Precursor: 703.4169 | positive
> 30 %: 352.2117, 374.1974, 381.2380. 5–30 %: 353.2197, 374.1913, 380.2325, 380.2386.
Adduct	[2M+H]+
Formula	C20H25N5O
Instrument	Bruker timsTOF Pro 2
Collision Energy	20 eV
Ccs	255.4
